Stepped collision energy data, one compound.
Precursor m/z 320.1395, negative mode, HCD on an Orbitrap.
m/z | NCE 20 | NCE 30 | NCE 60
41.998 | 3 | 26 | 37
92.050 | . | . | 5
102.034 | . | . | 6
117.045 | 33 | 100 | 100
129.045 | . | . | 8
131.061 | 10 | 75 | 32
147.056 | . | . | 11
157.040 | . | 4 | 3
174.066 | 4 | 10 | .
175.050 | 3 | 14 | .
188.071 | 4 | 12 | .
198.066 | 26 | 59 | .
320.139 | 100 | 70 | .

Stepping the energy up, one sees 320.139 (C19H18N3O2-) lose its lead to 117.045 (C7H5N2-).
State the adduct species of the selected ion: [M-H]-. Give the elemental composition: C19H19N3O2. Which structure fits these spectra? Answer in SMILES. c1ccc2c(c1)CC(CNC(=O)Cn1cnc3ccccc31)OC2.
